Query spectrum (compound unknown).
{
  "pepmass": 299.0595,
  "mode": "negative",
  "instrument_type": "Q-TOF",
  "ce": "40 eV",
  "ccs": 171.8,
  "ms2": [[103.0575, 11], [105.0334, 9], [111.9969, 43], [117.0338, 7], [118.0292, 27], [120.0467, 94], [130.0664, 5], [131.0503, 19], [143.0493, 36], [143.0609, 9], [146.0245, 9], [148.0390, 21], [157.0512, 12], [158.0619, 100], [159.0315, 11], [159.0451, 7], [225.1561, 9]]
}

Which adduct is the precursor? [M-H]-
Calculate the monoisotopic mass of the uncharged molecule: 300.0666
Which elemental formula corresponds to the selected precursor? C16H12ClN2O2-
What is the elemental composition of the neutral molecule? C16H13ClN2O2
Report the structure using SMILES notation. C#CCOc1cccc(CNC(=O)c2ccncc2Cl)c1
